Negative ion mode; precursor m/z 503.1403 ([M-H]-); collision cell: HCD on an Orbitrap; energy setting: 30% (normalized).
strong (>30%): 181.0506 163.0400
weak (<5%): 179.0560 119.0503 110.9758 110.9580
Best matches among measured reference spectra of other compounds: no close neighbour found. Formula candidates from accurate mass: C21H28O14 (-0.7 ppm), C13H30ClFN4O13 (-1.2 ppm), C28H31Cl2FOS (+3.8 ppm); 239 CHNOPSFCl formulas within 5 ppm. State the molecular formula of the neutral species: C21H28O14. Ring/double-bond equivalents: 8. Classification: Organic oxygen compounds > Organooxygen compounds > Carbohydrates and carbohydrate conjugates. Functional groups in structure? carboxylic acid, alcohol, benzene ring. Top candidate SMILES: Cc1c2cc(c(C(=O)O)c1C)OC1OC(C(O)C(O)C1O)C(O)C(O)C1OC(O2)C(O)C(O)C1O.
